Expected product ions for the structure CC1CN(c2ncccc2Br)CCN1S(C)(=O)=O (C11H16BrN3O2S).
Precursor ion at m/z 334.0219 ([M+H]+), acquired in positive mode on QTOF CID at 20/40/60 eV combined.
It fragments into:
• 334.0221 : 1.00 C11H17BrN3O2S+
• 172.9716 : 0.31 C5H6BrN2+
• 198.9870 : 0.21 C7H8BrN2+
• 196.9716 : 0.15 C7H6BrN2+
• 157.9605 : 0.10 C5H5BrN+
• 213.0030 : 0.09 C8H10BrN2+
• 82.0657 : 0.08 C5H8N+
• 197.9789 : 0.07 C7H7BrN2+
• 185.9797 : 0.07 C6H7BrN2+
• 83.0730 : 0.06 C5H9N+
• 155.9453 : 0.06 C5H3BrN+
• 184.9710 : 0.03 C6H6BrN2+
• 119.0616 : 0.03 C7H7N2+
• 94.0536 : 0.03 C5H6N2+
• 156.9529 : 0.02 C5H4BrN+
• 256.0429 : 0.02 C10H15BrN3+
• 176.1186 : 0.02 C10H14N3+
CCS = 156.1
